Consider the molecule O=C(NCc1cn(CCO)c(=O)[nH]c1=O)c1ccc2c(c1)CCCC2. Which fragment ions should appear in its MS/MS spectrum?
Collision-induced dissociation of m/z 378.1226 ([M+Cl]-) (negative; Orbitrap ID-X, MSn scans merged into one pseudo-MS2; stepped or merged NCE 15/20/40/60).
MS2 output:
- tall (over 30%): 299.1400 / 342.1458
- medium (5 to 30%): 41.9983 / 82.0299 / 112.0406 / 378.1236
- short (up to 5%): 68.0505
